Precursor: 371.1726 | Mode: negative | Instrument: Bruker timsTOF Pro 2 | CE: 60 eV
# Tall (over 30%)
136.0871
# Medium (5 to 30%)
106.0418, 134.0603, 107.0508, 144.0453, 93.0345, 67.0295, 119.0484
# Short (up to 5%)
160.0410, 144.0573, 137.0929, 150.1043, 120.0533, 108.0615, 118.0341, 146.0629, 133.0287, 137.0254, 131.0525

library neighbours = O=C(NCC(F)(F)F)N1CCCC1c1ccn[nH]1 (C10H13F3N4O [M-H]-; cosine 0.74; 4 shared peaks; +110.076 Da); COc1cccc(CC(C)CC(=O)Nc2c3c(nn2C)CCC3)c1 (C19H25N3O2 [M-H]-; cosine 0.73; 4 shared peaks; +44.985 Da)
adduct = [M+HCOO]-
formula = C18H22N4O2
groups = lactam; benzene ring; pyrimidine
smiles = CC(C)c1nccc(NCCN2Cc3ccccc3OCC2=O)n1
